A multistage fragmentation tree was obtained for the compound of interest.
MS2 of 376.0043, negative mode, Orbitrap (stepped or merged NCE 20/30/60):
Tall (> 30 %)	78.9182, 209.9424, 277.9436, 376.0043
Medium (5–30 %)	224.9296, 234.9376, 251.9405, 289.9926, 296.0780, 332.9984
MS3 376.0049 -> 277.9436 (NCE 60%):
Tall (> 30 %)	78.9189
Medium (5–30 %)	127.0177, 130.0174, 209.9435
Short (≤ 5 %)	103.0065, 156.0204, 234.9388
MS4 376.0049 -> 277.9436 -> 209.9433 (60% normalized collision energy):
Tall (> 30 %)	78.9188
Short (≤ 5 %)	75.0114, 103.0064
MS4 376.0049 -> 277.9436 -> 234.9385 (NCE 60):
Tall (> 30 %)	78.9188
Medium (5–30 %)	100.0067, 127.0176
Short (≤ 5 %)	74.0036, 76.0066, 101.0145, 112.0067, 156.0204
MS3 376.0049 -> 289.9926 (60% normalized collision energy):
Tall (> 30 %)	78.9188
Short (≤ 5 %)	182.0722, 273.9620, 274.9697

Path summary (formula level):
C14H11BrN5O3- -(C5H8NO)-> C9H3BrN4O2- -(C2N2O)-> C7H3BrN2O-
C14H11BrN5O3- -(C5H8NO)-> C9H3BrN4O2- -(CHNO)-> C8H2BrN3O-
Question: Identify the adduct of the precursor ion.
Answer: [M-H]-
Question: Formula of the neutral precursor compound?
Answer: C14H12BrN5O3
Question: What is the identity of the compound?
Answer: 6-bromo-4-[3-(6-oxopiperidin-3-yl)-1,2,4-oxadiazol-5-yl]-2,3-dihydro-1H-1,3-benzodiazol-2-one
Question: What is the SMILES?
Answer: C1(c2noc(-c3cc(Br)cc4[nH]c(=O)[nH]c34)n2)CCC(=O)NC1
